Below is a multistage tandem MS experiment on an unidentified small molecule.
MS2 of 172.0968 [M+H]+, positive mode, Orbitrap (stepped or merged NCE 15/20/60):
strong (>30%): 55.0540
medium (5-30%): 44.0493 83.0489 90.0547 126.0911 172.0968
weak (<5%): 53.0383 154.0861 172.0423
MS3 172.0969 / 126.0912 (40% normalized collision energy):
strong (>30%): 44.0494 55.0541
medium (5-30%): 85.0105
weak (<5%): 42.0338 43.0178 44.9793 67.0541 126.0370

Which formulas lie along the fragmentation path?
C8H14NO3+, minus CH2O2 gives C7H12NO+
Suggest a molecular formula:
C8H13NO3
Identify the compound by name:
2-(cyclobutylformamido)propanoic acid
Structure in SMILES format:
CC(NC(=O)C1CCC1)C(=O)O
